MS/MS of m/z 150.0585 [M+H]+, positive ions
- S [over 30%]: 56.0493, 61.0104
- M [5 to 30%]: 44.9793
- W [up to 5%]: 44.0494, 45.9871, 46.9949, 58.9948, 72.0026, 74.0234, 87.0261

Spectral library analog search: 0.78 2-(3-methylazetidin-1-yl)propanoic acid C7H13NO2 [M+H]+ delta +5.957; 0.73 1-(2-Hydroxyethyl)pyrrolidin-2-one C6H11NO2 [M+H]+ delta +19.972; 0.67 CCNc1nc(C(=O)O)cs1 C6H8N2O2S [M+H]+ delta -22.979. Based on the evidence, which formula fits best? C5H11NO2S. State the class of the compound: Amino acids, peptides, and analogues. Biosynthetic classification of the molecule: Amino acids and Peptides; Small peptides. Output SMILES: C(CSC)C(N)C(=O)O. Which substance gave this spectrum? L-methionine. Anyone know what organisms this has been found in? Caenorhabditis elegans, Homo sapiens, Escherichia coli, among others. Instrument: Orbitrap ID-X. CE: NCE 60.
